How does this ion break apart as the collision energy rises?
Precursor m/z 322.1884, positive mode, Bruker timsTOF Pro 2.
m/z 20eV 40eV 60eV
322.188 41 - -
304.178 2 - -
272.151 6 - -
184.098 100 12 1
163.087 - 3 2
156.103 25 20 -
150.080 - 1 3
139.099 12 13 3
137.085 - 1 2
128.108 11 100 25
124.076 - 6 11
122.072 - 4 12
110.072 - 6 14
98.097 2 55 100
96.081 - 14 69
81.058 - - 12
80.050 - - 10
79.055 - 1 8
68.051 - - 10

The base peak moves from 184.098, C9H14NO3+, at the lowest energy to 98.097, C6H12N+, at the highest.
Question: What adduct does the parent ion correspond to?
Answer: [M+H]+
Question: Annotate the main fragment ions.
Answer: 184.098 C9H14NO3+, 156.103 C8H14NO2+, 139.099 C6H11N4+, 128.108 C7H14NO+, 124.076 C7H10NO+, 122.072 C6H8N3+, 110.072 C5H8N3+, 98.097 C6H12N+
Question: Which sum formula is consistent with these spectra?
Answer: C15H23N5O3
Question: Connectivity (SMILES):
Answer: c1(CNC(=O)CN2CCCCC(OC)C2=O)nncn1C1CC1
